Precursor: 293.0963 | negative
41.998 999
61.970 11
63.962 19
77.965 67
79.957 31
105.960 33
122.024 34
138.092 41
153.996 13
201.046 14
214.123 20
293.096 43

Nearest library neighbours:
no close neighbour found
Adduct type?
[M-H]-
What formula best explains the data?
C14H18N2O3S
The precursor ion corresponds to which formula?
C14H17N2O3S-
Interpreted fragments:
138.092 C8H12NO-, 105.960 CNO3S-, 79.957 O3S-, 77.965 NO2S-, 41.998 CNO-
Annotated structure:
O=C(NS(=O)(=O)Cc1cccnc1)C1CCC2CC2C1
MS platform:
Orbitrap ID-X
Collision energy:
NCE 45
